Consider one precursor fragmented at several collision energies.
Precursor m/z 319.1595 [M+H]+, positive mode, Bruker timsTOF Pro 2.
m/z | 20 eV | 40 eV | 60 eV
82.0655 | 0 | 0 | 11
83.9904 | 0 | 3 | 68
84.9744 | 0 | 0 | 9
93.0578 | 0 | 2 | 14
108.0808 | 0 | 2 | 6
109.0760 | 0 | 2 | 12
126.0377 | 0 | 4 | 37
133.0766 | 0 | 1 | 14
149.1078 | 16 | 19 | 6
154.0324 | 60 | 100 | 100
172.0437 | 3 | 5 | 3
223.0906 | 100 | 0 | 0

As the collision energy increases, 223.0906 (C11H15N2OS+) gives way to 154.0324 (C7H8NOS+) as the dominant ion.
Question: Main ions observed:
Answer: 223.0906 C11H15N2OS+, 154.0324 C7H8NOS+, 149.1078 C9H13N2+, 133.0766 C8H9N2+, 126.0377 C6H8NS+, 109.0760 C6H9N2+, 93.0578 C6H7N+, 83.9904 C3H2NS+
Question: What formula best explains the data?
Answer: C16H22N4OS
Question: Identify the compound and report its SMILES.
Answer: Cc1nn(C)cc1C1CCCN1C(=O)c1csc(C(C)C)n1
Question: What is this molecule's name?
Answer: 4-[2-(1,3-dimethyl-1H-pyrazol-4-yl)pyrrolidine-1-carbonyl]-2-(propan-2-yl)-1,3-thiazole
